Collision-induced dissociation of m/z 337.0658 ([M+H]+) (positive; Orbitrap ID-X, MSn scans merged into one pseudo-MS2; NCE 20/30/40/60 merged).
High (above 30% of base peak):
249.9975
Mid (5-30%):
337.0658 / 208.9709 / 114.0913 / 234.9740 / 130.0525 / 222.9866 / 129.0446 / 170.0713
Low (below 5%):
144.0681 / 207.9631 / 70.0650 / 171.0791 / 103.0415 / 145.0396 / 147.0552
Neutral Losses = C4H9NO (morpholine) to 249.9975
Formula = C14H17BrN4O
Smiles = Brc1cnc(NCCN2CCOCC2)c2ncccc12
Name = 5-bromo-N-[2-(morpholin-4-yl)ethyl]-1,7-naphthyridin-8-amine
